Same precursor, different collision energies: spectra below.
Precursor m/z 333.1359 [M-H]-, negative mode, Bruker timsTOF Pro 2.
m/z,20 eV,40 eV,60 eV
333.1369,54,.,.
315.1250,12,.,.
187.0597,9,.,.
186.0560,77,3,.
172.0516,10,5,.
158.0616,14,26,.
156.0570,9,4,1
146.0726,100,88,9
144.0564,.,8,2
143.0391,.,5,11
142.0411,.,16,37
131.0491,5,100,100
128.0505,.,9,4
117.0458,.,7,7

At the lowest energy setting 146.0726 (C8H8N3-) is the base peak; at the highest, 131.0491 (C9H7O-) is.
Fragments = 315.1250 C19H15N4O-; 186.0560 C11H8NO2-; 158.0616 C10H8NO-; 146.0726 C8H8N3-; 142.0411 C8H4N3-; 131.0491 C9H7O-
Formula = C19H18N4O2
Smiles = CNc1ccc(C#N)cc1NC(=O)Cc1c[nH]c2ccc(OC)cc12
